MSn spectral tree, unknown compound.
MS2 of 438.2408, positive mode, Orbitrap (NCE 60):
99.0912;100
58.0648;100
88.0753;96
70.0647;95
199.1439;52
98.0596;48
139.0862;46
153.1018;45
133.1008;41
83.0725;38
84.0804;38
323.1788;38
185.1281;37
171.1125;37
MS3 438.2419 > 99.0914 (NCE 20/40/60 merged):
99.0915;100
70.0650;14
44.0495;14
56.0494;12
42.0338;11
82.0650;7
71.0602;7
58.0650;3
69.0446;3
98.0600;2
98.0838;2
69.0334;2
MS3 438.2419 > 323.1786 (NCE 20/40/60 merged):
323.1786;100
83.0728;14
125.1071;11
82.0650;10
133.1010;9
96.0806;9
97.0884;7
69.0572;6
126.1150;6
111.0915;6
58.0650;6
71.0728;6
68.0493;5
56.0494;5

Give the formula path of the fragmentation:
C22H36N3O4S+ -(C17H25NO4S)-> C5H11N2+
C22H36N3O4S+ -(C5H9NO2)-> C17H27N2O2S+
Q: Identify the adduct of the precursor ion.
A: [M+H]+
Q: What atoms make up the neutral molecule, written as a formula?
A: C22H35N3O4S
Q: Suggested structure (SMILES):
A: COCCN1CCC(N2CCCN(S(=O)(=O)c3c(C)c(C)cc(C)c3C)CC2)C1=O
Q: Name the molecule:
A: 1-(2-METHOXYETHYL)-3-[4-(2,3,5,6-TETRAMETHYLBENZENESULFONYL)-1,4-DIAZEPAN-1-YL]PYRROLIDIN-2-ONE
